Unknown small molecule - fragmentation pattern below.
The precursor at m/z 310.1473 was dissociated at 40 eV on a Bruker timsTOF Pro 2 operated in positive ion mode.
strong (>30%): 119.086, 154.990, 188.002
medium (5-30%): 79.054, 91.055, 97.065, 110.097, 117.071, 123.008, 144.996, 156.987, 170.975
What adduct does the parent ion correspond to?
[M+H-H2O]+
Formula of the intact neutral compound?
C16H25NO4S
Molecular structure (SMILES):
N(C)(CC1(O)CCOCC1)S(=O)(=O)c1c(C)cc(C)cc1C
